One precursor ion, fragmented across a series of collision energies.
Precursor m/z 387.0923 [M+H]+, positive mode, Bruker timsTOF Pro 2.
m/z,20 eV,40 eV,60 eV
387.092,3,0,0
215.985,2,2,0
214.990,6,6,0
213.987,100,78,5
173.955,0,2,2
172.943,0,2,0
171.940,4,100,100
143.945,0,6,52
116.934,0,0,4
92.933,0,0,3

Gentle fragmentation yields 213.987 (C8H9BrNO+) as the main ion, while stronger fragmentation makes 171.940 (C5H3BrNO+) the main ion.
fragments	213.987 C8H9BrNO+, 171.940 C5H3BrNO+, 143.945 C4H3BrN+
formula	C16H23BrN2O4
smiles	CC(C)n1cc(Br)cc1C(=O)N(CCC(=O)O)C1CCOCC1
name	3-{1-[4-bromo-1-(propan-2-yl)-1H-pyrrol-2-yl]-N-(oxan-4-yl)formamido}propanoic acid
